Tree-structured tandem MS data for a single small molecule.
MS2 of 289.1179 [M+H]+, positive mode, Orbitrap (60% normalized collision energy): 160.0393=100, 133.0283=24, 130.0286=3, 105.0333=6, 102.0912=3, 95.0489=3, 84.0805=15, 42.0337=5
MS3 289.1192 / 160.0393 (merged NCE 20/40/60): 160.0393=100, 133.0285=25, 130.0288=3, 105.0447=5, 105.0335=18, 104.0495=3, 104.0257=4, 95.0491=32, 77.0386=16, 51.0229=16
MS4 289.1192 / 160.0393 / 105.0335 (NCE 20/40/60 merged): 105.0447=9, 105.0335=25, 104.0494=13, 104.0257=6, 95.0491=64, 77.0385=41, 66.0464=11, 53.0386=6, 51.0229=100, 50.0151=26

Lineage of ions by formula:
C15H17N2O4+, minus C6H11NO2 gives C9H6NO2+, minus C2HNO gives C7H5O+
Question: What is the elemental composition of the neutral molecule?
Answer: C15H16N2O4
Question: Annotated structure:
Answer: c1ccc2c(c1)C(=O)N(CC(=O)N1CC(O)(CC)C1)C2=O
